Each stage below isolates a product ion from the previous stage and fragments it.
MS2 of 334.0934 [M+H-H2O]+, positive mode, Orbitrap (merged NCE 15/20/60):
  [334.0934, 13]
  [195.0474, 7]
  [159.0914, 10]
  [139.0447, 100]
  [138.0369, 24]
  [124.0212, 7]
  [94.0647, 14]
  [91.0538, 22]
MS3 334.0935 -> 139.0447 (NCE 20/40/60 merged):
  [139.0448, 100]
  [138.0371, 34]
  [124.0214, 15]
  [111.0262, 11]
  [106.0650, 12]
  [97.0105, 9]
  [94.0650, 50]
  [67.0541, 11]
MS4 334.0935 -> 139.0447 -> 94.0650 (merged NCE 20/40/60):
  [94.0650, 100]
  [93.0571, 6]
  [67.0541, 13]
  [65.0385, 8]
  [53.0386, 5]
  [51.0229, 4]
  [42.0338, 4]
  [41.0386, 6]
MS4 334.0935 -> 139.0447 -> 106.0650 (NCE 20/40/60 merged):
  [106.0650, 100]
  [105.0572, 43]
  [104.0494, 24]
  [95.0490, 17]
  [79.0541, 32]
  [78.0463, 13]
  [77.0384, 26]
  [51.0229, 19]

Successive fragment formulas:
C17H20NO2S2+ -(C10H11O2S)-> C7H9NS+ -(CHS)-> C6H8N+
C17H20NO2S2+ -(C10H11O2S)-> C7H9NS+ -(HS)-> C7H8N+
Deduce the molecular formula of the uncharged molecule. C17H21NO3S2
Annotation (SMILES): CC(O)(CNS(=O)(=O)c1ccc2c(c1)CCCC2)c1cccs1
